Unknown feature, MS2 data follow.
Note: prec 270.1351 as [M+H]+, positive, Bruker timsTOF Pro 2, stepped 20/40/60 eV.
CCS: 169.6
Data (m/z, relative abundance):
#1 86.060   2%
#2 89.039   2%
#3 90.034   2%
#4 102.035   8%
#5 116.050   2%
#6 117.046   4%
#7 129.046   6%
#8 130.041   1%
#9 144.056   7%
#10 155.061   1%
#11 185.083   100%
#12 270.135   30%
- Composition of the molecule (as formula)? C14H15N5O
- What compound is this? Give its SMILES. CCC(C(N)=O)n1c(C)nnc1-c1cccc(C#N)c1
- What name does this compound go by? 2-[3-(3-cyanophenyl)-5-methyl-4H-1,2,4-triazol-4-yl]butanamide
